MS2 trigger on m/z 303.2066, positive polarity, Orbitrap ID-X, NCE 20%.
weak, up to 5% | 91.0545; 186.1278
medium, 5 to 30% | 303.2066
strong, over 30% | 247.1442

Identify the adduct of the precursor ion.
[M+H]+
Candidate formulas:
C18H26N2O2 (-0.3 ppm), C13H27ClN6 (+2.5 ppm), C15H27FN2O3 (-4.1 ppm); 7 CHNOPSFCl formulas within 5 ppm
Molecular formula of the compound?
C18H26N2O2
Molecular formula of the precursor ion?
C18H27N2O2+
Which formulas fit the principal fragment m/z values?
247.1442 C14H19N2O2+, 186.1278 C13H16N+, 91.0545 C7H7+
What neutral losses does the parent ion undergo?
C4H8 (butene) to 247.1442
Structure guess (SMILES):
CC(C)(C)OC(=O)NC1CN(Cc2ccccc2)CC12CC2
